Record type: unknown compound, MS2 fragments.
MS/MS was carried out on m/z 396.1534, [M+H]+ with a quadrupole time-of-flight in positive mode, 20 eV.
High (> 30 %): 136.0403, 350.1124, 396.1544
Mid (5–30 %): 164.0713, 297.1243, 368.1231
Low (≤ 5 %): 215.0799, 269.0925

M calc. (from [M+H]+): 396.1534 - 1.0073 = 395.1461 Da
Mass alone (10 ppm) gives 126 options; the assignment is C19H20F3N3O3, error +1.1 ppm, RDBE 10.
Interpreting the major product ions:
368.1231 C17H17F3N3O3+, loss of ethylene (C2H4)
350.1124 C17H15F3N3O2+, loss of ethanol (C2H6O)
297.1243 C17H17N2O3+, loss of C2H4F3N
269.0925 C15H13N2O3+, loss of C4H8F3N
Which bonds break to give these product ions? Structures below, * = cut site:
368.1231 *Oc1nc(C)ccc1C(=O)Nc1cc(C(=O)NCC(F)(F)F)ccc1C
350.1124 *c1nc(C)ccc1C(=O)Nc1cc(C(=O)NCC(F)(F)F)ccc1C
297.1243 *C(=O)c1ccc(C)c(NC(=O)c2ccc(C)nc2OCC)c1
269.0925 *Oc1nc(C)ccc1C(=O)Nc1cc(C(*)=O)ccc1C
This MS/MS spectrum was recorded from CCOc1nc(C)ccc1C(=O)Nc1cc(C(=O)NCC(F)(F)F)ccc1C, which has the formula C19H20F3N3O3.
